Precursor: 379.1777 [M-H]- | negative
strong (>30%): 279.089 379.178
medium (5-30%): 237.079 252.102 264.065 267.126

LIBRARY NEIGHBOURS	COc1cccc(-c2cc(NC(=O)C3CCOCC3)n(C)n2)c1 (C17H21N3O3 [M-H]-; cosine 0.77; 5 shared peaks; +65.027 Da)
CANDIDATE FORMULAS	C21H24N4O3 (+0.4 ppm), C15H29ClF4N2O2 (-1.0 ppm), C17H30ClFN2O4 (-7.5 ppm), C19H34Cl2O3 (-9.3 ppm); 68 CHNOPSFCl formulas within 10 ppm
FORMULA	C21H24N4O3
RDBE	12
GROUPS	amide, methoxy, benzene ring, pyrimidine
NAME	N-[7-(4-methoxyphenyl)-5,6-dimethyl-7H-pyrrolo[2,3-d]pyrimidin-4-yl]oxane-4-carboxamide
SMILES	COc1ccc(-n2c(C)c(C)c3c(NC(=O)C4CCOCC4)ncnc32)cc1
INSTRUMENT	Bruker timsTOF Pro 2
COLLISION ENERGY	stepped 20/40/60 eV
CCS	204.8
